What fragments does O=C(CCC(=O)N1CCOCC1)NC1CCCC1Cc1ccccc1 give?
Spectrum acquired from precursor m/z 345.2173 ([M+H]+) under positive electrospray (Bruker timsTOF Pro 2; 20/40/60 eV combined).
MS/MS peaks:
70.0290   5% | 72.0444   5% | 81.0699   4% | 88.0760   5% | 91.0545   37% | 100.0396   26% | 114.0555   12% | 117.0706   3% | 142.0869   23% | 159.1173   4% | 170.0819   100% | 258.1495   60% | 345.2173   7%
CCS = 184.7
